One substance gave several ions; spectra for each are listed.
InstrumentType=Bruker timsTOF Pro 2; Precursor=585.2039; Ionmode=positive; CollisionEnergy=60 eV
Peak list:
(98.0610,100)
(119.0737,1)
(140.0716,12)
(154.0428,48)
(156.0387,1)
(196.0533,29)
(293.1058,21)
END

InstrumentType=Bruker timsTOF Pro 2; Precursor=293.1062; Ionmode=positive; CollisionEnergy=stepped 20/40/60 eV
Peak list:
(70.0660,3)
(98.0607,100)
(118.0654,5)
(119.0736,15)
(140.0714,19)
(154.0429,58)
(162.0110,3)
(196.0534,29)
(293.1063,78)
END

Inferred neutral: 292.0983 from 585.2039 as [2M+H]+; 292.0989 from 293.1062 as [M+H]+
Formula	C15H17ClN2O2
Fragments	from the [2M+H]+ precursor, 293.1058 C15H18ClN2O2+, 196.0533 C10H11ClNO+, 154.0428 C8H9ClN+, 140.0716 C7H10NO2+, 98.0610 C5H8NO+
Smiles	O=C1CCCC(CC(=O)N2CCc3ccc(Cl)cc32)N1
